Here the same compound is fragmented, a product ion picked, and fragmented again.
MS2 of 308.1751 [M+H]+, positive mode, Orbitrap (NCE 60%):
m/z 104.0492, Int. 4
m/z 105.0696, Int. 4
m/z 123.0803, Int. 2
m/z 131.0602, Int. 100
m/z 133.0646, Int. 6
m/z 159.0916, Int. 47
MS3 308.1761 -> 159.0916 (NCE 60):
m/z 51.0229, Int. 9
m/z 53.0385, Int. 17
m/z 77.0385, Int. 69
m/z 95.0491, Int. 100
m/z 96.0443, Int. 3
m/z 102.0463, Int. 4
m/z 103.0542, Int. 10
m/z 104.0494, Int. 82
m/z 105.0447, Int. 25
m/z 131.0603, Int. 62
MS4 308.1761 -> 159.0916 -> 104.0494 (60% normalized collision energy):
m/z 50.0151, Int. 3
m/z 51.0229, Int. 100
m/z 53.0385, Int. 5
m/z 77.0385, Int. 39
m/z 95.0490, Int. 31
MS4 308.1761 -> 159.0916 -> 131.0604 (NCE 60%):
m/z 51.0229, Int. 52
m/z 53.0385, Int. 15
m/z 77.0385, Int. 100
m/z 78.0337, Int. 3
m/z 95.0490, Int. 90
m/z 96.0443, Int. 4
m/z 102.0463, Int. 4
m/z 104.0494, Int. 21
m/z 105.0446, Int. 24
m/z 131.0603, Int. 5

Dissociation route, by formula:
C19H22N3O+ -(C9H11NO)-> C10H11N2+ -(C3H5N)-> C7H6N+
C19H22N3O+ -(C9H11NO)-> C10H11N2+ -(C2H4)-> C8H7N2+
{"formula": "C19H21N3O", "smiles": "CCn1nc(CNC(=O)c2cc(C)cc(C)c2)c2ccccc21"}
